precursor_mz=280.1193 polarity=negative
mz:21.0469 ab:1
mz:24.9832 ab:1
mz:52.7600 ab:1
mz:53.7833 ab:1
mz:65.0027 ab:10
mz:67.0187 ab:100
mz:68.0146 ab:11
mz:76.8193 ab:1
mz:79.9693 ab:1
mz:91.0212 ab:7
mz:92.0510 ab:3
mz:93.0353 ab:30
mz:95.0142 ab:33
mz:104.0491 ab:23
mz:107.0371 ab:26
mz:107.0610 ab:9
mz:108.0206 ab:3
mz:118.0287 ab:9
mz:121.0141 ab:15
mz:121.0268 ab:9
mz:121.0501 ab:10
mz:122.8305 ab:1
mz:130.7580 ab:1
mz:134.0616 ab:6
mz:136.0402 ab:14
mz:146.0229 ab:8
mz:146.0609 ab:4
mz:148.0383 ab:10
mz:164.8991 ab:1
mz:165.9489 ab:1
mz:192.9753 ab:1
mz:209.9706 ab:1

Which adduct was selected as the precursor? [M-H]-. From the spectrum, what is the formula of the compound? C14H19NO5. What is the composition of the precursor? C14H18NO5-. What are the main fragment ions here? 95.0142 C5H3O2-, 93.0353 C6H5O-, 67.0187 C4H3O-. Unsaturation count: 6. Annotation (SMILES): CCOC1CC(NC(=O)c2ccco2)(C(=O)O)C1(C)C. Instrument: Bruker timsTOF Pro 2. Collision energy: 60 eV. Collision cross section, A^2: 169.7.
